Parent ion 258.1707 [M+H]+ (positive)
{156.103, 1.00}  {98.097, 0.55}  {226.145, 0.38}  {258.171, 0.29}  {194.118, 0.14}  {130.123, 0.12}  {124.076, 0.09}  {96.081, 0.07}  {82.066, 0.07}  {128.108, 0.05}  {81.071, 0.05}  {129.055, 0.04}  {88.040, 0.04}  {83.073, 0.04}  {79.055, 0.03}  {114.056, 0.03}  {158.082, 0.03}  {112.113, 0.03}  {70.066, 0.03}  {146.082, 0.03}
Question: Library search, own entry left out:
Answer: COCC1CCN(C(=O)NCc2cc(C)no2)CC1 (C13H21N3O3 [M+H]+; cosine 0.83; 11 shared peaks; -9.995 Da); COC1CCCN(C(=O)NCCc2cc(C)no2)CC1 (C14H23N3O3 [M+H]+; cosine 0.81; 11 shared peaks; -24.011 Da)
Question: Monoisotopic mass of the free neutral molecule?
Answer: 257.1627
Question: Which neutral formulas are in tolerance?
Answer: C14H19N5 (-2.4 ppm), C13H23NO4 (+2.8 ppm), C11H20FN5O (-6.9 ppm), C14H24FNS (+8.1 ppm), C13H24ClN3 (-9.5 ppm)
Question: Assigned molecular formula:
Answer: C13H23NO4
Question: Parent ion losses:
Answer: CH4O (methanol) to 226.145
Question: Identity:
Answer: methyl 2-(3-methoxy-4-methylpiperidine-1-carbonyl)butanoate
Question: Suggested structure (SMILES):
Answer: CCC(C(=O)OC)C(=O)N1CCC(C)C(OC)C1
Question: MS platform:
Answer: Bruker timsTOF Pro 2
Question: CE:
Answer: stepped 20/40/60 eV
Question: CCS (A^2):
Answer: 154.8
